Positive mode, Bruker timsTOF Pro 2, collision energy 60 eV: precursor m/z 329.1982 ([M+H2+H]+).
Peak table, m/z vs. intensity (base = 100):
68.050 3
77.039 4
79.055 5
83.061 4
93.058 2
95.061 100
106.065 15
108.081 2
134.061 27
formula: C18H22N4O2
fragments: 95.061 C5H7N2+, 83.061 C4H7N2+, 77.039 C6H5+
diagnostic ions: 77.039 = phenyl
rdbe: 10
name: 2-({[1-(3,5-dimethylphenyl)ethyl]carbamoyl}amino)-N-(pyridin-3-yl)acetamide
smiles: Cc1cc(C)cc(C(C)NC(=O)NCC(=O)Nc2cccnc2)c1
